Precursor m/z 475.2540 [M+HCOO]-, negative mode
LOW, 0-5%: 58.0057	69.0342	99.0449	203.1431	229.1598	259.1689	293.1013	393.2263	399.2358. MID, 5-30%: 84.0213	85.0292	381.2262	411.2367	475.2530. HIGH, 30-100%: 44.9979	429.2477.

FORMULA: C22H38O8
FRAGMENTS: 429.2477 C22H37O8-; 411.2367 C22H35O7-; 381.2262 C21H33O6-; 85.0292 C4H5O2-; 84.0213 C4H4O2-; 69.0342 C4H5O-; 44.9979 CHO2-
SMILES: COC1OC(OC)C(O)(CCC2(C)C(C)CCC3(C)C2CC(O)C(O)C32CO2)C1O
INSTRUMENT: Orbitrap ID-X
COLLISION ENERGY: merged NCE 20/30/60
